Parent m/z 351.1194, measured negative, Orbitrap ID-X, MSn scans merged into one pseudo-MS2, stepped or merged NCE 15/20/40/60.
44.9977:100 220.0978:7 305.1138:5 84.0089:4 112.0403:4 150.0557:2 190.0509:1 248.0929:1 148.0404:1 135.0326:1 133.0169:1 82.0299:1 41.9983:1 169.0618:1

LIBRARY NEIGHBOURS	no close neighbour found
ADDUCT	[M+HCOO]-
FORMULA	C15H18N2O5
FRAGMENTS	305.1138 C15H17N2O5-, 220.0978 C12H14NO3-, 112.0403 C5H6NO2-, 44.9977 CHO2-
NEUTRAL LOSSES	CH2O2 (formic acid from the adduct) to 305.1138
GROUPS	lactone, methoxy, urea, benzene ring, morpholine, pyrrolidine
SMILES	COc1ccc(CNC(=O)N2CC3CC2C(=O)O3)cc1OC
